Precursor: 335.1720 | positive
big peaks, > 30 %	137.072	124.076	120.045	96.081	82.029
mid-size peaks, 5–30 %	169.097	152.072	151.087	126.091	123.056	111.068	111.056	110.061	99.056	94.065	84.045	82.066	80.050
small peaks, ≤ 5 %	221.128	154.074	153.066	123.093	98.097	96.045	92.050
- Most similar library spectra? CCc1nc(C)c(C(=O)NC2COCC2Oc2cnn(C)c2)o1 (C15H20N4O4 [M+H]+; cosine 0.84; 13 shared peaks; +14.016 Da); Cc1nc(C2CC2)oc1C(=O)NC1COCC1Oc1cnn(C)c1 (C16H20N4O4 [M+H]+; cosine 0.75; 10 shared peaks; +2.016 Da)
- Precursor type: [M+H]+
- Neutral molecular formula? C16H22N4O4
- Enter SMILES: c1(C(C)C)nc(C)c(C(=O)NC2COCC2Oc2cnn(C)c2)o1
- Name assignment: 4-methyl-N-[(3S,4S)-4-[(1-methyl-1H-pyrazol-4-yl)oxy]oxolan-3-yl]-2-(propan-2-yl)-1,3-oxazole-5-carboxamide
- MS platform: Bruker timsTOF Pro 2
- Collision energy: 60 eV
- Collision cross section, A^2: 181.1
